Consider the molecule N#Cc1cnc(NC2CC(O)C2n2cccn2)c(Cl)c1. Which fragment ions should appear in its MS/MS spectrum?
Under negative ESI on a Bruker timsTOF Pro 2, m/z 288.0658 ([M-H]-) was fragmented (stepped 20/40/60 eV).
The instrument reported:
152.0020 999
116.0249 392
178.0176 297
270.0551 167
288.0650 131
151.0062 93
162.9944 64
89.0135 62
142.0410 51
136.9908 24
244.0396 24
234.0794 22
